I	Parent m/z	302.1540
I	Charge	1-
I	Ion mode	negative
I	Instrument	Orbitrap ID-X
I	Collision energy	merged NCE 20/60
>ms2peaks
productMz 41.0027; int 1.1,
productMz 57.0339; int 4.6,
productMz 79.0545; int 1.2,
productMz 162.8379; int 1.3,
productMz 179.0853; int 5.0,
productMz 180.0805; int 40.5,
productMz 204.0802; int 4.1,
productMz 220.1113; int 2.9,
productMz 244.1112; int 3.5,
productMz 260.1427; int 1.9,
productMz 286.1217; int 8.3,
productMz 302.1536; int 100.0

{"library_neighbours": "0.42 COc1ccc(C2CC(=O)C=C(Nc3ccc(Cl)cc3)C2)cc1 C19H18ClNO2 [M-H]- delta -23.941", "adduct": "[M-H]-", "neutral_mass": "303.1623", "formula": "C21H21NO", "smiles": "CC1(C)CC(=O)C=C(Nc2ccc3c(c2)Cc2ccccc2-3)C1"}
